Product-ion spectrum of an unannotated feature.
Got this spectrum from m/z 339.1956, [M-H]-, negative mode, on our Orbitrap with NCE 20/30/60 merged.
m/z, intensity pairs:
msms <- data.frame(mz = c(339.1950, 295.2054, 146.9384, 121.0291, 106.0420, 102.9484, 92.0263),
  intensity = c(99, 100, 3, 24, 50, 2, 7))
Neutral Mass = 340.2038
Precursor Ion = C22H27O3-
Fragments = 295.2054 C21H27O-; 121.0291 C7H5O2-; 106.0420 C7H6O-; 92.0263 C6H4O-
Neutral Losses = CO2 (carbon dioxide) to 295.2054
Formula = C22H28O3
Rdbe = 9
Class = Phenylpropanoids and polyketides > Stilbenes
Groups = carboxylic acid, phenol, benzene ring
Smiles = CCCCCCCc1ccc(CCc2cccc(O)c2C(=O)O)cc1
